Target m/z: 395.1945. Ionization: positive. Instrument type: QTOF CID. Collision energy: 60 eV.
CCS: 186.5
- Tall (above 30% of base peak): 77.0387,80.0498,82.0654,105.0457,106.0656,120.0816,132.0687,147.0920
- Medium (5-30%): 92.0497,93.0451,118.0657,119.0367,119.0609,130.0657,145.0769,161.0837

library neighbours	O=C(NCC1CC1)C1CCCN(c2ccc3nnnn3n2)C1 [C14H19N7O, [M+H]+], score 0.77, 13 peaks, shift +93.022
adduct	[M+H]+
candidate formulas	C16H31FN4O2S2 (-0.1 ppm), C19H22N8O2 (+1.7 ppm), C11H26F4N8OS (-3.6 ppm), C11H29F2N6O5P (-8.3 ppm), C17H30O10 (+8.4 ppm); 92 CHNOPSFCl formulas within 10 ppm
formula	C19H22N8O2
name	3-[N-phenyl-1-(1-{[1,2,3,4]tetrazolo[1,5-b]pyridazin-6-yl}piperidin-4-yl)formamido]propanamide
smiles	NC(=O)CCN(C(=O)C1CCN(c2ccc3nnnn3n2)CC1)c1ccccc1
